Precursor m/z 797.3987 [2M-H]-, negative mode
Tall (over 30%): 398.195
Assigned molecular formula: C19H25N7O3. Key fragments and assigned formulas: 398.195 C19H24N7O3-. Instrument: Bruker timsTOF Pro 2. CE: 20 eV. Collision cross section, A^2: 275.9.
